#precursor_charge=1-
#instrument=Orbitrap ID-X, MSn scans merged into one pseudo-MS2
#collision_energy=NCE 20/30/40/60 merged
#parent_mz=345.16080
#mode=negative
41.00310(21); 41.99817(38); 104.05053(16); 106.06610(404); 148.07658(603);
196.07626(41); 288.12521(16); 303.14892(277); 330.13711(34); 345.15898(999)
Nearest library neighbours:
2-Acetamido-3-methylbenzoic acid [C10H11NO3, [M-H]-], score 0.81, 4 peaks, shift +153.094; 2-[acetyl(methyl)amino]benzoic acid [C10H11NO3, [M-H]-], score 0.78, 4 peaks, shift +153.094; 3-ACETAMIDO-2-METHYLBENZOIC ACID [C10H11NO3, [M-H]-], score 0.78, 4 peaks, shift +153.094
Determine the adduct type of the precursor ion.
[M-H]-
Possible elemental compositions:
C22H22N2O2 (-0.1 ppm), C14H24ClFN6O (-1.0 ppm), C13H28ClFN2O5 (+2.9 ppm), C11H25ClF2N6O2 (-4.3 ppm), C11H24F2N4O6 (+4.9 ppm); 26 CHNOPSFCl formulas within 5 ppm
Formula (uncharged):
C22H22N2O2
Major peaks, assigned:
303.14892 C20H19N2O-, 148.07658 C9H10NO-, 106.06610 C7H8N-
What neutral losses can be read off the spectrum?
C2H2O (ketene) to 303.14892
Best-matching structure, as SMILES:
CC(=O)Nc1ccc(C)c(C(=O)NC(C)c2cccc3ccccc23)c1
What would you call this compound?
PLpro inhibitor
